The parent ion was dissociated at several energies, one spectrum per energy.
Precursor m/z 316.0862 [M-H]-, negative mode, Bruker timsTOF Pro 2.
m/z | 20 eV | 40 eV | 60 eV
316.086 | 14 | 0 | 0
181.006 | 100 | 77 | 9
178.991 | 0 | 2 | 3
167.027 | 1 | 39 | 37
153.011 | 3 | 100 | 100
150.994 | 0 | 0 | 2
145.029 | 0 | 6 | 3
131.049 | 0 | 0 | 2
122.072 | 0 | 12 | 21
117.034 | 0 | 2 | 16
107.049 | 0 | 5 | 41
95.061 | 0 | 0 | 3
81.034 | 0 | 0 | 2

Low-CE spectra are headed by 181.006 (C9H6ClO2-); high-CE spectra are headed by 153.011 (C8H6ClO-).
Fragments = 181.006 C9H6ClO2-; 167.027 C9H8ClO-; 153.011 C8H6ClO-; 122.072 C6H8N3-; 117.034 C8H5O-; 107.049 C7H7O-
Formula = C16H16ClN3O2
Name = 6-chloro-N-(2-ethylpyrimidin-5-yl)-3,4-dihydro-2H-1-benzopyran-3-carboxamide
Smiles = O=C(Nc1cnc(CC)nc1)C1COc2ccc(Cl)cc2C1
